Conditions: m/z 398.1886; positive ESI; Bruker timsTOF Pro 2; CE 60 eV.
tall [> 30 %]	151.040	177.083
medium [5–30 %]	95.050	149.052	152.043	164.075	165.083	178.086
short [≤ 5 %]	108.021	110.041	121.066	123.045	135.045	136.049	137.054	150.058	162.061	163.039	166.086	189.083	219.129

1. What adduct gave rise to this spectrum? [M+H]+
2. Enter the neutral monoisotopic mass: 397.1802
3. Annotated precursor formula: C22H25FN3O3+
4. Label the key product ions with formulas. 177.083 C10H10FN2+; 165.083 C9H10FN2+; 151.040 C8H7O3+
5. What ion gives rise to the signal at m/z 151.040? C8H7O3+
6. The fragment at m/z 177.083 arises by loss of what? C12H15NO3
7. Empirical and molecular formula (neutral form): C22H24FN3O3
8. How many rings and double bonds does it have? 12
9. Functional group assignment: amide, methoxy, benzene ring, imidazole, aryl fluoride
10. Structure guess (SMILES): COc1ccc(C(=O)NCCc2nc3cc(F)ccc3n2C)c(OCC2CC2)c1
